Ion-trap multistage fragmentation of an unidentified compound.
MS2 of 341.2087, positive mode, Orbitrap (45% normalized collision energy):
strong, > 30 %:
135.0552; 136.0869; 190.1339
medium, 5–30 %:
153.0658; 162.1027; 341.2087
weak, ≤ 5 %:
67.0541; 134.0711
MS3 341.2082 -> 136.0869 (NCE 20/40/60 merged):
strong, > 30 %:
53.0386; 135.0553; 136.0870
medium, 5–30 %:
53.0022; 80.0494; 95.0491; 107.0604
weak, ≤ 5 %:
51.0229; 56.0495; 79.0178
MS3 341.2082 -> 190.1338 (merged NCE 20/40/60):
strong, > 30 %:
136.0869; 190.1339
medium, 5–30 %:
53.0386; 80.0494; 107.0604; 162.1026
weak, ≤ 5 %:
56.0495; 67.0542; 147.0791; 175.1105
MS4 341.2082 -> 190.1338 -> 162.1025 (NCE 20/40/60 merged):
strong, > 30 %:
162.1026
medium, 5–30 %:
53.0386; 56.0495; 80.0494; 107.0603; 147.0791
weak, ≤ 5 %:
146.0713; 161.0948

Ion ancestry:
C18H25N6O+ -(C11H15N3O)-> C7H10N3+
C18H25N6O+ -(C7H9N3O)-> C11H16N3+ -(C2H4)-> C9H12N3+
{"adduct": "[M+H]+", "formula": "C18H24N6O", "smiles": "CCc1cc(N2CCC(NC(=O)c3cc4n(n3)CCC4)CC2)ncn1"}
